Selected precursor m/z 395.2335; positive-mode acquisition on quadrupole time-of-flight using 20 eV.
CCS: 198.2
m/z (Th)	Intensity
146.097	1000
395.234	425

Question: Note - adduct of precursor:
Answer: [M+H]+
Question: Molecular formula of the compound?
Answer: C24H30N2O3
Question: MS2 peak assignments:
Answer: 146.097 C10H12N+
Question: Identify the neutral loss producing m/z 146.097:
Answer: C14H19NO3
Question: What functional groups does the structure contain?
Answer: amide, methoxy, aniline nitrogen, benzene ring
Question: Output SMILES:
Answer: COc1ccc(C2(CNC(=O)C(C)N3CCc4ccccc43)CCOCC2)cc1
Question: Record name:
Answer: 2-(2,3-dihydro-1H-indol-1-yl)-N-{[4-(4-methoxyphenyl)oxan-4-yl]methyl}propanamide
